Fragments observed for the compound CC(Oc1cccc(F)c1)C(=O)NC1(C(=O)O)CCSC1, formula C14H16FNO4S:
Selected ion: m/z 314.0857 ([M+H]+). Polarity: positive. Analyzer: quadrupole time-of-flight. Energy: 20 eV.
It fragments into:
102.0379 -- 0.22 C4H8NS+
111.0610 -- 0.02 C7H8F+
131.0170 -- 0.07
139.0559 -- 0.81 C8H8FO+
148.0433 -- 0.14 C5H10NO2S+
174.0592 -- 0.12
240.0854 -- 0.03 C12H15FNOS+
268.0805 -- 1.00 C13H15FNO2S+
314.0861 -- 0.09 C14H17FNO4S+
